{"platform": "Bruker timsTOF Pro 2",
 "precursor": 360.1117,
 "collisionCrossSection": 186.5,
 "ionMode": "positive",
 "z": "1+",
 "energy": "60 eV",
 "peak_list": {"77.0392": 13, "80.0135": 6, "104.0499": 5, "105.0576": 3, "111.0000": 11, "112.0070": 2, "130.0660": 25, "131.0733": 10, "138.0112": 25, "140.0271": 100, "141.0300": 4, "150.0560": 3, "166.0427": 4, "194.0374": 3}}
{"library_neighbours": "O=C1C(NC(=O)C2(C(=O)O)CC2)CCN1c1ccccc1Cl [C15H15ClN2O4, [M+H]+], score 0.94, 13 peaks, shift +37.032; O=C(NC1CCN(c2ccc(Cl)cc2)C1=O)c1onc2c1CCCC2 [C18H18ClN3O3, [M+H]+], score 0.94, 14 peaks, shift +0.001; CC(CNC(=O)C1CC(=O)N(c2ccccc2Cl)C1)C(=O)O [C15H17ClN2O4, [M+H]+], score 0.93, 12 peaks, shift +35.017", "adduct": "[M+H]+", "formula": "C18H18ClN3O3", "fragments": "140.0271 C7H7ClN+, 138.0112 C7H5ClN+, 130.0660 C9H8N+", "smiles": "O=C(NC1CCN(c2ccccc2Cl)C1=O)c1onc2c1CCCC2"}
